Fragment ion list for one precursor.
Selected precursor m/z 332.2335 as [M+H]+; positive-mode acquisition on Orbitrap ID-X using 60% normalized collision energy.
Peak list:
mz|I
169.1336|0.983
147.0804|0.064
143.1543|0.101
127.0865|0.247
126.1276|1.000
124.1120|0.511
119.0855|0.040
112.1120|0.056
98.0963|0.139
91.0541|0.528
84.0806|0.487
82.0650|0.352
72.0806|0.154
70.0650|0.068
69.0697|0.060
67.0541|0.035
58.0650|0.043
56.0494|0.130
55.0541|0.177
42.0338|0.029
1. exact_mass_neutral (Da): 331.2260
2. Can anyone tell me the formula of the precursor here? C19H30N3O2+
3. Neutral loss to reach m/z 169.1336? C10H13NO
4. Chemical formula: C19H29N3O2
5. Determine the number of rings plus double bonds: 7
6. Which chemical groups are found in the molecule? tertiary amine; urea; benzene ring; pyrrolidine
7. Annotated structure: CCCN1CCC(CNC(=O)NC(C)C2COc3ccccc32)C1
